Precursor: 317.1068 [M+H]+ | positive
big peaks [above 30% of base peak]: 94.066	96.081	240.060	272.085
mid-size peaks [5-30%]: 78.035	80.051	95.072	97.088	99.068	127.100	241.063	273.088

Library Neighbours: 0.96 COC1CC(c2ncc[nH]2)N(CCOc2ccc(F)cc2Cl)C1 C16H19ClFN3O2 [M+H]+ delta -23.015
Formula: C14H18ClFN2O3
Precursor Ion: C14H19ClFN2O3+
Fragments: 272.085 C13H16ClFNO2+, 240.060 C12H12ClFNO+, 127.100 C7H13NO+, 99.068 C5H9NO+, 96.081 C6H10N+
Neutral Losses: CH3NO (formamide (or NH3 + CO)) to 272.085
Groups: amide; methoxy; tertiary amine; benzene ring; pyrrolidine; aryl fluoride; aryl chloride
Smiles: COC1CC(C(N)=O)N(CCOc2ccc(F)cc2Cl)C1
Instrument: Bruker timsTOF Pro 2
Collision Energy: 40 eV
Ccs: 168.1
